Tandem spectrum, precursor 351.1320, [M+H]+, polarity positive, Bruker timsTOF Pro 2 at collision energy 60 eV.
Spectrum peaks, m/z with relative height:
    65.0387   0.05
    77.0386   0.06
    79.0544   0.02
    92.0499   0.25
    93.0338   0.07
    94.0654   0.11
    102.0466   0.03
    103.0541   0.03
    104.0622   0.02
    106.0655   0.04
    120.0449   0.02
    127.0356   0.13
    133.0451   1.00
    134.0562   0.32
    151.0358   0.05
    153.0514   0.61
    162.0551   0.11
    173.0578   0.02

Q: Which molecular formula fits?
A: C18H17F3N2O2
Q: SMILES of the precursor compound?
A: c1cc(C(F)(F)F)ccc1CCNC(=O)c1cccc(NC(C)=O)c1
